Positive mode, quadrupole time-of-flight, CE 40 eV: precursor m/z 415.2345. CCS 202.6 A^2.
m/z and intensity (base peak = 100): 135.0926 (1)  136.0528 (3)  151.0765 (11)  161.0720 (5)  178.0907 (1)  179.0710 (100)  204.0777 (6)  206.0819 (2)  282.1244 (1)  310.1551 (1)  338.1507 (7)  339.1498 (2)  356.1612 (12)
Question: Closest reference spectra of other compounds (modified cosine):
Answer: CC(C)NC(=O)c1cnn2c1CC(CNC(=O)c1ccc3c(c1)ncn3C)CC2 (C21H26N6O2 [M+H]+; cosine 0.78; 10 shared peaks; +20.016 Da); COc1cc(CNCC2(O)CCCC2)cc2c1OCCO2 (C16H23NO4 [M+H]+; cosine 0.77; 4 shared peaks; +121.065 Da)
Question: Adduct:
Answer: [M+H]+
Question: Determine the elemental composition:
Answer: C22H30N4O4
Question: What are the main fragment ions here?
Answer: 356.1612 C19H22N3O4+; 338.1507 C19H20N3O3+; 204.0777 C10H10N3O2+; 179.0710 C10H11O3+; 151.0765 C9H11O2+
Question: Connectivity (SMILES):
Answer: COc1cc(C)c(C(=O)NCC2CCn3ncc(C(=O)NC(C)C)c3C2)cc1OC
